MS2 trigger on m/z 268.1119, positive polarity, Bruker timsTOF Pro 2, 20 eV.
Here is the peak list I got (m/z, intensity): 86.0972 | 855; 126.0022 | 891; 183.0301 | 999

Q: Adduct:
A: [M+H]+
Q: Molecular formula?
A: C12H17N3O2S
Q: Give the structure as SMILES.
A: Cc1ncsc1C(=O)NCC(=O)N1CCCCC1
